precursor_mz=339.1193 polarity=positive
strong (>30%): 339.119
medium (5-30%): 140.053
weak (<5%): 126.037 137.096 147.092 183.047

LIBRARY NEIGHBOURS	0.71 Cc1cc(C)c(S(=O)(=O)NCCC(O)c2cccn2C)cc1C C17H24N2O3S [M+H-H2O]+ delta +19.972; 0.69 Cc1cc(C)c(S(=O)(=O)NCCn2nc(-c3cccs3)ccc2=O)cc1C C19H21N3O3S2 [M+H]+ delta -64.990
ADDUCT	[M+H]+
FORMULA	C16H22N2O2S2
FRAGMENTS	140.053 C7H10NS+
RDBE	7
SMILES	Cc1nc(C)c(CCNS(=O)(=O)c2cc(C)c(C)cc2C)s1
INSTRUMENT	Orbitrap ID-X
COLLISION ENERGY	NCE 20
